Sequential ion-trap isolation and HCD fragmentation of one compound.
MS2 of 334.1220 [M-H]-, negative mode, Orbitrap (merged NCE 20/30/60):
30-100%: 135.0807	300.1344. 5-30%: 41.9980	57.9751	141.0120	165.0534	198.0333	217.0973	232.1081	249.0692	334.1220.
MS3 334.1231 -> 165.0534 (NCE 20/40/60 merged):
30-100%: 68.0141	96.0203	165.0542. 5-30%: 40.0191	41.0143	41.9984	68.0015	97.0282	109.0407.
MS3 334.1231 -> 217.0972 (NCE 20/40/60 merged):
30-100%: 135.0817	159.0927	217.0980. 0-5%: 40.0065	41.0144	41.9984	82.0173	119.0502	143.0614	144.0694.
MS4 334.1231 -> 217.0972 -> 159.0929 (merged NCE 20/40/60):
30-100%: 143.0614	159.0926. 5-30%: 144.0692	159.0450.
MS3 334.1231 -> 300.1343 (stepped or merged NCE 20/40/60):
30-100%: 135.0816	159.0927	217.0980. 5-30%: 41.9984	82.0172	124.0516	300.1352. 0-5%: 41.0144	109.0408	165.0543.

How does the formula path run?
C16H20N3O3S- -(H2S)-> C16H18N3O3-
{"formula": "C16H21N3O3S", "smiles": "CC(C)c1ccc(OCC(=O)NNC(=S)NC(=O)C2CC2)cc1"}
